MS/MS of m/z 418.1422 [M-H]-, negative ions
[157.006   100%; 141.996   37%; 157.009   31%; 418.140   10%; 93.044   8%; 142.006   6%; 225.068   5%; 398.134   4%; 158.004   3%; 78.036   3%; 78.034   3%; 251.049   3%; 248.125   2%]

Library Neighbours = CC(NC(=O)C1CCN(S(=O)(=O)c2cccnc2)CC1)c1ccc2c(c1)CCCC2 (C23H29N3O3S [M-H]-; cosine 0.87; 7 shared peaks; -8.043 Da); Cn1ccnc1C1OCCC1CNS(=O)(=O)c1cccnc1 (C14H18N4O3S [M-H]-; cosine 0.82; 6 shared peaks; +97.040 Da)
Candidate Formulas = C18H24F3N3O3S (+1.0 ppm), C17H26ClF4NO4 (+2.0 ppm), C20H31ClFNOS2 (-5.9 ppm); 153 CHNOPSFCl formulas within 10 ppm
Formula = C18H24F3N3O3S
Rdbe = 7
Smiles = O=C(NC1CCC(C(F)(F)F)CC1)C1CCN(S(=O)(=O)c2cccnc2)CC1
Instrument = Bruker timsTOF Pro 2
Collision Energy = 40 eV
Ccs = 189.0
